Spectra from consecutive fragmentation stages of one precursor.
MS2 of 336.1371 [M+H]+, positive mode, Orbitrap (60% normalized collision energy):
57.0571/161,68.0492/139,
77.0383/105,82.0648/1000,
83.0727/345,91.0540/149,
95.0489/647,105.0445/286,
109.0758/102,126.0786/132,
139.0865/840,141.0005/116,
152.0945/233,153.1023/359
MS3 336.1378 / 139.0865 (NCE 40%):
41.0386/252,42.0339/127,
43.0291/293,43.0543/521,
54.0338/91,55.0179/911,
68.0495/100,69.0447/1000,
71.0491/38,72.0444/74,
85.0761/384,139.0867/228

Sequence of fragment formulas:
C16H22N3O3S+, minus C9H11NO2S gives C7H11N2O+
{"formula": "C16H21N3O3S", "smiles": "CC(C)c1nnc(C2CCN(S(=O)(=O)c3ccccc3)CC2)o1"}
